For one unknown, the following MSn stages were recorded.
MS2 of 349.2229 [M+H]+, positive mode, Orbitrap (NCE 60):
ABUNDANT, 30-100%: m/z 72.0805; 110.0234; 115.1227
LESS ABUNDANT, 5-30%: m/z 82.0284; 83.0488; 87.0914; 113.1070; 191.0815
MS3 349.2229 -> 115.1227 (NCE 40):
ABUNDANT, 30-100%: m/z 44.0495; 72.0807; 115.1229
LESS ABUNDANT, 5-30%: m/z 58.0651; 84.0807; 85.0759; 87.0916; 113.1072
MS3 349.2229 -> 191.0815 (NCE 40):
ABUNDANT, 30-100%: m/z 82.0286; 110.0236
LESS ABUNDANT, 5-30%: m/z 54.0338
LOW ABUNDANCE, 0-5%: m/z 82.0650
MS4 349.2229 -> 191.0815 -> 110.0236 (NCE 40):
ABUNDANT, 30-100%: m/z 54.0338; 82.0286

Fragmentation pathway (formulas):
C18H29N4O3+ -(C12H14N2O3)-> C6H15N2+
C18H29N4O3+ -(C8H18N2O)-> C10H11N2O2+ -(C5H7N)-> C5H4NO2+
Formula: C18H28N4O3
Smiles: CCN1CCN(C(=O)CC2CCN(C(=O)c3ocnc3C)CC2)CC1
